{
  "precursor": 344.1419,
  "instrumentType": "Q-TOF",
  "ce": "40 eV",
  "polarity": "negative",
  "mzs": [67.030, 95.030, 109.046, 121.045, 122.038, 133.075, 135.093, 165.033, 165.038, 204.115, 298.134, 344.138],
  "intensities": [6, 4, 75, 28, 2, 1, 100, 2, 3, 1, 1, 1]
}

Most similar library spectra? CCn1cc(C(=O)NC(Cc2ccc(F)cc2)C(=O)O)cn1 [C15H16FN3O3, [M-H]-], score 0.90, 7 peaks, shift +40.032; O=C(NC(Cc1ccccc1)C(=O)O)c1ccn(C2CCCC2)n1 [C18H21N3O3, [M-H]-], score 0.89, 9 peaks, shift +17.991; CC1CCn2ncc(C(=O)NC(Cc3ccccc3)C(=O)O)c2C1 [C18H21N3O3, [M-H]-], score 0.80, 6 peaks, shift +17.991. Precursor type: [M-H]-. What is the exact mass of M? 345.1489. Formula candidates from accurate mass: C12H28ClN3O4S (+0.8 ppm), C18H20FN3O3 (+0.9 ppm), C11H20FN9OS (-1.1 ppm), C14H29Cl2NO4 (+5.3 ppm); 57 CHNOPSFCl formulas within 10 ppm. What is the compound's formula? C18H20FN3O3. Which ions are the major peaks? 135.093 C8H11N2-, 121.045 C8H6F-, 109.046 C7H6F-, 95.030 C6H4F-, 67.030 C3H3N2-. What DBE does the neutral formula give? 10. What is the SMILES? O=C(NC(Cc1ccc(F)cc1)C(=O)O)c1ccn(C2CCCC2)n1.
